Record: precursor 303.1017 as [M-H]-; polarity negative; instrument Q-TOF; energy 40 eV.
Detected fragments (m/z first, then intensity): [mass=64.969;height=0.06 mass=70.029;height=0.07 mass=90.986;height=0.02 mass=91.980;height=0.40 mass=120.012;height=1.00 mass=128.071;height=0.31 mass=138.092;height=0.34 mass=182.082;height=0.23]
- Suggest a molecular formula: C12H20N2O5S
- Connectivity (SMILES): CC1(C(=O)O)CCN(C(=O)CCN2CCCS2(=O)=O)C1
